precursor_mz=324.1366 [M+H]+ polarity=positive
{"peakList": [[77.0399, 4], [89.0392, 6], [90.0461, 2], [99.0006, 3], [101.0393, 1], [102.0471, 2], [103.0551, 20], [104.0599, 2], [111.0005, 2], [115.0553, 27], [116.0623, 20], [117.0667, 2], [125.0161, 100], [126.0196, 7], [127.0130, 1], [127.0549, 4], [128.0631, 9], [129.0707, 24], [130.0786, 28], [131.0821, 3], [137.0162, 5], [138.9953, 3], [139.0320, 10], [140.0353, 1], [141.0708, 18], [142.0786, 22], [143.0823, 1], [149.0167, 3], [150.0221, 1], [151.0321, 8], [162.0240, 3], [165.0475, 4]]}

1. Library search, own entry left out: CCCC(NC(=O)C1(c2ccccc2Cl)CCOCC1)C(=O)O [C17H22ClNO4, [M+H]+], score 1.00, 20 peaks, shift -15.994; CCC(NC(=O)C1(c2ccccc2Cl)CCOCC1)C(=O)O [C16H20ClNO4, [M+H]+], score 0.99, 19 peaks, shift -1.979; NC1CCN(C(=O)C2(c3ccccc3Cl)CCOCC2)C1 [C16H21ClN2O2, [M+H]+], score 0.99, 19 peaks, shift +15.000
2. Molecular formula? C17H22ClNO3
3. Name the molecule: 1-[4-(2-chlorophenyl)oxane-4-carbonyl]-3-ethoxyazetidine
4. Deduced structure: CCOC1CN(C(=O)C2(c3ccccc3Cl)CCOCC2)C1
5. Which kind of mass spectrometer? Bruker timsTOF Pro 2
6. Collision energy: 60 eV
7. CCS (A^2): 168.5
